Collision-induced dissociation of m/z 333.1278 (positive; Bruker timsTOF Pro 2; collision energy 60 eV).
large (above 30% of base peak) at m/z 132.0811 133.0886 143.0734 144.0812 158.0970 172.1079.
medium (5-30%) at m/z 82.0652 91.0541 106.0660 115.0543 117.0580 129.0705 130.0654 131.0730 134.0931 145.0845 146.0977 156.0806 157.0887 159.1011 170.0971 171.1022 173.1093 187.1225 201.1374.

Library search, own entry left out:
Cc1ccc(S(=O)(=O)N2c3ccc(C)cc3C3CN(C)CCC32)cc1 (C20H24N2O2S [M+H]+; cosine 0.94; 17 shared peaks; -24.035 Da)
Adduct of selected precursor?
[M+H]+
Identify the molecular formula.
C17H20N2O3S
Which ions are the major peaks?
170.0971 C12H12N+, 158.0970 C11H12N+, 146.0977 C10H12N+, 144.0812 C10H10N+, 143.0734 C10H9N+, 133.0886 C9H11N+, 132.0811 C9H10N+, 131.0730 C9H9N+
Index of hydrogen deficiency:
9
Deduced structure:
Cc1ccc2c(c1)C1CN(C)CCC1N2S(=O)(=O)c1ccco1
